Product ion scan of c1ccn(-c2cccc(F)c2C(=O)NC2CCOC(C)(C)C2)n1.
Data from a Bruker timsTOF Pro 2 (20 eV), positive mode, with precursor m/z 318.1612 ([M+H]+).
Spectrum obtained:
mz:
95.0859,113.0964,189.0469,206.0734,318.1616
Relative intensity:
4,3,100,8,5
Collision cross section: 174.4
